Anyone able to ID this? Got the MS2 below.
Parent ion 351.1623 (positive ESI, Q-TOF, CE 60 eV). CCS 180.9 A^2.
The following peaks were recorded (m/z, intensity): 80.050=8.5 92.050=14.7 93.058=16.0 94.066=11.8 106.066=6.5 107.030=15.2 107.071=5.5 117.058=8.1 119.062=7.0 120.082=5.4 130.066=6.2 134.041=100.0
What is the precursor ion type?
[M+H]+
What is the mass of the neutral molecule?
350.1543
Top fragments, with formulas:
134.041 C8H5FN+; 107.030 C7H4F+; 94.066 C6H8N+
Which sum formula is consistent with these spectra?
C20H19FN4O
Resolved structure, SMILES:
N#Cc1ccc(CNC2CC(=O)N(C3CC3)C2c2cccnc2)cc1F
